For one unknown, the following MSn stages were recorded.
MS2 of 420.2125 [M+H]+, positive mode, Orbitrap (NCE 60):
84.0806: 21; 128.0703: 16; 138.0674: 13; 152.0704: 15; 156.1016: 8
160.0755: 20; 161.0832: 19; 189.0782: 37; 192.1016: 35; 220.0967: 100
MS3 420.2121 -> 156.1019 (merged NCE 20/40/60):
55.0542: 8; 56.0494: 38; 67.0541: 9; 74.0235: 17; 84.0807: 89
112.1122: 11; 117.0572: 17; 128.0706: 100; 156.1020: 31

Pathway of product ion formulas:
C21H30N3O6+ -(C13H16N2O4)-> C8H14NO2+
formula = C21H29N3O6
smiles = CCOC(=O)C1CCN(C(=O)NC2CC(=O)N(c3ccc(OC)c(OC)c3)C2)CC1
